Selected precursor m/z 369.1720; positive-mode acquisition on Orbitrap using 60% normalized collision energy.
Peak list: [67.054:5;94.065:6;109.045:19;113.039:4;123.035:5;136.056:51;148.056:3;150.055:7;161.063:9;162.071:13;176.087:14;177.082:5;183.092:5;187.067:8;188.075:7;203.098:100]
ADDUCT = [M+H]+
PRECURSOR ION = C20H22FN4O2+
FRAGMENTS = 203.098 C12H12FN2+, 187.067 C11H8FN2+, 109.045 C7H6F+
DIAGNOSTIC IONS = 109.045 = fluorobenzyl
FORMULA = C20H21FN4O2
SMILES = Cc1c(C(C)NC(=O)c2onc3c2CCCC3)cnn1-c1ccc(F)cc1
